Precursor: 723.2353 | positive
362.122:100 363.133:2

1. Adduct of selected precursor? [2M+H]+
2. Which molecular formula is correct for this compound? C16H18F3NO5
3. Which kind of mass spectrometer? Bruker timsTOF Pro 2
4. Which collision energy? 20 eV
5. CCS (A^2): 252.8
